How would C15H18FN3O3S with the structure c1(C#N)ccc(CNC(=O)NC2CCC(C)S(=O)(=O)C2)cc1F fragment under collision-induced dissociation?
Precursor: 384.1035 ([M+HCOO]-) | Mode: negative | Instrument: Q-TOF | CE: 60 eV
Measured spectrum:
# +++ (over 30%)
120.0254
# ++ (5 to 30%)
78.9871	100.0191	107.0178	63.9635	129.0448	128.0371
# + (up to 5%)
175.0299
Ion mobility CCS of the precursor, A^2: 191.2
